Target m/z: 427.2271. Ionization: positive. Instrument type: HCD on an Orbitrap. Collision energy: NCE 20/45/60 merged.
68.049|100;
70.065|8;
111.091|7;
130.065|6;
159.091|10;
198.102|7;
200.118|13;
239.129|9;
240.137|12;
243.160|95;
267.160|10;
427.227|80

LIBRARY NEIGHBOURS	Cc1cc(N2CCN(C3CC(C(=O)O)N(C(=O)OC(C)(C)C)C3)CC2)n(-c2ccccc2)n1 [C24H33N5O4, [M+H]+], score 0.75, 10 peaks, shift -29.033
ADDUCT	[M+H]+
FORMULA	C22H30N6OS
PRECURSOR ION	C22H31N6OS+
DIAGNOSTIC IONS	70.065 = pyrrolinium (proline/pyrrolidine immonium)
CLASS	Carboxylic acids and derivatives / Amino acids, peptides, and analogues
SMILES	Cc1cc(N2CCN(C3CNC(C(=O)N4CCSC4)C3)CC2)n(-c2ccccc2)n1
NAME	Teneligliptin
